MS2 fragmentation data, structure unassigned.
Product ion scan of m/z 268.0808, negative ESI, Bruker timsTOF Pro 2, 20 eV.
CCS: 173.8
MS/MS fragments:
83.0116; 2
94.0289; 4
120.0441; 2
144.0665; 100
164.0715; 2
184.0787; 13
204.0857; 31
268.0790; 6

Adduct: [M-H]-
Neutral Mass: 269.0875
Fragments: 144.0665 C6H10NO3-, 94.0289 C5H4NO-
Formula: C10H14F3NO4
Groups: carboxylic acid, amide, morpholine, trifluoromethyl
Smiles: O1CCN(C(=O)CCC(F)(F)F)C(CC(=O)O)C1
